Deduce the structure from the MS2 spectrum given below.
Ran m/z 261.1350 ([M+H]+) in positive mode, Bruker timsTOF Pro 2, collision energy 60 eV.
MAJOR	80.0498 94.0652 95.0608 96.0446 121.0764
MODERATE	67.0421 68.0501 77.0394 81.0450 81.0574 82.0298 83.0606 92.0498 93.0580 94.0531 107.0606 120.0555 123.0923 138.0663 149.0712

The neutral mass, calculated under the [M+H]+ assumption, is 261.1350 - 1.0073 = 260.1277 Da.
10 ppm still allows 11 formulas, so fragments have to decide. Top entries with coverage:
C13H16N4O2 +1.5 ppm, 100%
C10H17FN4O3 -2.9 ppm, 95%
C8H17ClN8 +4.8 ppm, 97%
Anyone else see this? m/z 82.0298 fits C4H4NO+ from C13H16N4O2 but nothing from C8H17ClN8.
Going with C13H16N4O2 here - most fragments fit it, +1.5 ppm off, RDBE 8.
Which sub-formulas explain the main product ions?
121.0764 C7H9N2+, loss of C6H8N2O2
96.0446 C5H6NO+, loss of C8H11N3O
95.0608 C5H7N2+, loss of C8H10N2O2
81.0450 C4H5N2+, loss of C9H12N2O2
80.0498 C5H6N+, loss of C8H11N3O2
Match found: C13H16N4O2 / Cc1cc(CNC(=O)c2cc(C3CC3)n(C)n2)on1
